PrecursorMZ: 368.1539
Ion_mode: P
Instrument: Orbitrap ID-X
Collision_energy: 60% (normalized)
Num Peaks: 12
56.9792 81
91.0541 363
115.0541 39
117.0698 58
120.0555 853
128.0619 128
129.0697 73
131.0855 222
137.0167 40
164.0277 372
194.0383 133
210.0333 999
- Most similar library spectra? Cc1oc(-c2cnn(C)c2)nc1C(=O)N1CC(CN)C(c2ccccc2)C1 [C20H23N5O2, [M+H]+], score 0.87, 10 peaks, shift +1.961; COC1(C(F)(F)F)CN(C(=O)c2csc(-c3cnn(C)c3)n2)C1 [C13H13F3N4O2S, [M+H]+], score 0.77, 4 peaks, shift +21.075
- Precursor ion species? [M+H]+
- Candidate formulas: C19H21N5OS (-0.2 ppm), C17H23FN3O3P (+1.4 ppm), C15H27Cl2F4N (+2.6 ppm), C17H28Cl2FNO2 (-4.1 ppm), C17H26N3O2PS (-4.7 ppm); 38 CHNOPSFCl formulas within 5 ppm
- Give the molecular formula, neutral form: C19H21N5OS
- Annotated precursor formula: C19H22N5OS+
- For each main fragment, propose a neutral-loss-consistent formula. 194.0383 C8H8N3OS+; 164.0277 C7H6N3S+; 131.0855 C10H11+; 128.0619 C10H8+; 91.0541 C7H7+
- Please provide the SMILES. NCC1CN(C(=O)c2csc(-c3cnn(C)c3)n2)CC1c1ccccc1
